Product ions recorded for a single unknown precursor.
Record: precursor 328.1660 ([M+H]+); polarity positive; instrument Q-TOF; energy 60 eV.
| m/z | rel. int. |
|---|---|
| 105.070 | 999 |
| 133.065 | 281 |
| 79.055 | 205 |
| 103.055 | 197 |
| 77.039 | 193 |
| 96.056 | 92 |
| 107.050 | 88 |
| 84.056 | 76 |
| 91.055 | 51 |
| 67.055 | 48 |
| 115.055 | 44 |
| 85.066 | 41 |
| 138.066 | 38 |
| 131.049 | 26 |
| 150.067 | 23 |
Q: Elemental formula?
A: C18H21N3O3
Q: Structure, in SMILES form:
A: C(=O)(Nc1cnn(CC2CCCO2)c1)C1COc2ccccc2C1
